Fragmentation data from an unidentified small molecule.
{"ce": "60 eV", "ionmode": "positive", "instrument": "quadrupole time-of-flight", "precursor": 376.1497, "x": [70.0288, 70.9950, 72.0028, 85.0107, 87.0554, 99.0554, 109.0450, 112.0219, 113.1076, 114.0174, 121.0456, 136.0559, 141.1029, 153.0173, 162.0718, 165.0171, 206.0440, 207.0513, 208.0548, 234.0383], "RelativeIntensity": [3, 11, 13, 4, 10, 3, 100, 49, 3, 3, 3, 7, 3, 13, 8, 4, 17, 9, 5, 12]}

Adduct [M+H]+ -> M = 376.1497 - 1.0073 = 375.1424 Da
Neutral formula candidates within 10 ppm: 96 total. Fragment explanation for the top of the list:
C16H23F2N3O3S -1.1 ppm, 95%
C10H24F2N7O2PS +1.7 ppm, 91%
C19H22FN3O2S +2.0 ppm, 95%
Equally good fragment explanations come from C19H22FN3O2S and C16H23F2N3O3S. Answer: C19H22FN3O2S, with +2.0 ppm error and RDBE 10.
Going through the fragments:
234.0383 C12H9FNOS+, loss of C7H14N2O
207.0513 C11H10FNS+, loss of C8H13N2O2
206.0440 C11H9FNS+, loss of C8H14N2O2
112.0219 C5H6NS+, loss of C14H17FN2O2
109.0450 C7H6F+, loss of C12H17N3O2S; fluorobenzyl
99.0554 C4H7N2O+, loss of C15H16FNOS
87.0554 C3H7N2O+, loss of C16H16FNOS
Final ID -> CCCC1C(=O)NCCN1C(=O)c1sc(Cc2ccc(F)cc2)nc1C | C19H22FN3O2S
